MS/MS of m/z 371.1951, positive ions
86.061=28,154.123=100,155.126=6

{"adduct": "[M+H]+", "formula": "C19H25F3N2O2", "smiles": "CN(Cc1ccccc1C(F)(F)F)C(=O)C1COCCN1CC1CCC1", "name": "4-(cyclobutylmethyl)-N-methyl-N-{[2-(trifluoromethyl)phenyl]methyl}morpholine-3-carboxamide", "instrument": "Bruker timsTOF Pro 2", "collision_energy": "40 eV", "ccs": "179.0"}
